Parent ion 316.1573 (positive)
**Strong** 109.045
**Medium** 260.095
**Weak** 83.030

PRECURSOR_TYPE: [M+H]+. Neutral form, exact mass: 315.1495. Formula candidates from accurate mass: C16H18FN5O (+1.5 ppm), C13H24F3NO2S (+6.5 ppm), C11H21N7O2S (+7.2 ppm), C11H25NO9 (-9.2 ppm); 33 CHNOPSFCl formulas within 10 ppm. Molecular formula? C16H18FN5O. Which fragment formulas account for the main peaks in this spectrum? 260.095 C12H11FN5O+, 109.045 C7H6F+. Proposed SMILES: CC(C)(C)n1cc(C#N)c(NC(=O)NCc2cccc(F)c2)n1. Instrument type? Bruker timsTOF Pro 2. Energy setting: 40 eV. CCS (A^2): 179.5.
